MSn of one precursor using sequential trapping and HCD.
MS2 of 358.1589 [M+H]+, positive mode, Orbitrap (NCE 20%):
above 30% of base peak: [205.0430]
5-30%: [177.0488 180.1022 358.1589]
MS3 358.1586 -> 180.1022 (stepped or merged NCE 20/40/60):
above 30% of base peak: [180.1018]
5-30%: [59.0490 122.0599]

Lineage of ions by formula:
C19H24N3O2S+ -(C9H10N2S)-> C10H14NO2+
Question: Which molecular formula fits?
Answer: C19H23N3O2S
Question: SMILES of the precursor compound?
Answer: n1c(C)cc(C)c(C#N)c1SCC(=O)c1cc(C)n(CCOC)c1C
